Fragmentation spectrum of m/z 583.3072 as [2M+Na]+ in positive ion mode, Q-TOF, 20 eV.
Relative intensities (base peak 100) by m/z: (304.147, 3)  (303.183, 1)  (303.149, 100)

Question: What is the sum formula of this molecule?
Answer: C15H21FN2O2
Question: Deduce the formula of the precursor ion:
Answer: C30H42F2N4NaO4+
